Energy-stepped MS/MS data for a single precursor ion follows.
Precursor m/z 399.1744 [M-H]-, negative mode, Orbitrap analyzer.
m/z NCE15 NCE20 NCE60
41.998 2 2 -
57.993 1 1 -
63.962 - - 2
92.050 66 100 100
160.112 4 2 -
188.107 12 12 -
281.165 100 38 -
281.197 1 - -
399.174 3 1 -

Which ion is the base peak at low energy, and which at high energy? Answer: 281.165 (C18H21N2O-) and 92.050 (C6H6N-), respectively.
{"fragments": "281.165 C18H21N2O-; 188.107 C12H14NO-; 92.050 C6H6N-", "formula": "C22H28N2O3S", "smiles": "CC(C)(C)c1ccc(CN(C(=O)Nc2ccccc2)C2CCS(=O)(=O)C2)cc1"}
